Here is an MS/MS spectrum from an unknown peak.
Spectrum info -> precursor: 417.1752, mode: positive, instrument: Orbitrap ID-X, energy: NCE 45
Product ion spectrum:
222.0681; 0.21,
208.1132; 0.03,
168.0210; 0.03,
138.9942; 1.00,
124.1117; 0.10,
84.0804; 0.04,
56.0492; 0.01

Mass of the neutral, [M+H]+ basis: 417.1752 - 1.0073 = 416.1679 Da
Formula: C23H26ClFN2O2, +3.0 ppm, RDBE 11 (one of 70 candidates at 5 ppm).
Product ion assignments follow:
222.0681 C12H13ClNO+, loss of C11H14FNO
208.1132 C12H15FNO+, loss of C11H12ClNO
124.1117 C8H14N+, loss of C15H13ClFNO2
84.0804 C5H10N+, loss of C18H17ClFNO2; tetrahydropyridinium (piperidine type)
Interpreted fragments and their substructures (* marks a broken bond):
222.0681 *C1CCN(C(=O)c2ccc(Cl)cc2)CC1
208.1132 *C(*)N1CCC(Oc2ccccc2F)CC1
All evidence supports C23H26ClFN2O2 with the connectivity O=C(c1ccc(Cl)cc1)N1CCC(N2CCC(Oc3ccccc3F)CC2)CC1.
